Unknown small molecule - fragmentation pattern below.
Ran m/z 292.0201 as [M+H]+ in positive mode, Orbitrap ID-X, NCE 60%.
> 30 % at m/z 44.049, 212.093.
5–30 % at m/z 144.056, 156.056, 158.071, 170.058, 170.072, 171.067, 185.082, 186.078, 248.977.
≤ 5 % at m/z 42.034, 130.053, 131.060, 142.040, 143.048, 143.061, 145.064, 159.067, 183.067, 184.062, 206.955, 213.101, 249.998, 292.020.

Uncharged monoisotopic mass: 291.0120. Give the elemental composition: C11H10BrN5. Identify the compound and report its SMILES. Brc1c(NC2=NCCN2)ccc2nccnc12. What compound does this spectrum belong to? brimonidine.
